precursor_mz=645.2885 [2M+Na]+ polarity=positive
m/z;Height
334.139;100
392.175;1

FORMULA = C15H17N7O
FRAGMENTS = 334.139 C15H17N7NaO+
INSTRUMENT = Bruker timsTOF Pro 2
COLLISION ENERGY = 20 eV
CCS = 263.4
